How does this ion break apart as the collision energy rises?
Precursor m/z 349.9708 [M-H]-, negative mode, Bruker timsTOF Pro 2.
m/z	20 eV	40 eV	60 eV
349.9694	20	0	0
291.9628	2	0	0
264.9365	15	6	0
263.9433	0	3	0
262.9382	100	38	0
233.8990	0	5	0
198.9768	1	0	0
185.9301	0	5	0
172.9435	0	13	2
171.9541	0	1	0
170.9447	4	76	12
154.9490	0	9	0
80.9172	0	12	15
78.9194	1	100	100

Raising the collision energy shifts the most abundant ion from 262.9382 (C8H8BrO3S-) to 78.9194 (Br-).
Note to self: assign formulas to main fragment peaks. 262.9382 C8H8BrO3S-, 170.9447 C6H4BrO-, 78.9194 Br-. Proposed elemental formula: C11H14BrNO5S. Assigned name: 2-(N-methyl-3-bromo-4-ethoxybenzenesulfonamido)acetic acid. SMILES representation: CCOc1ccc(S(=O)(=O)N(C)CC(=O)O)cc1Br.
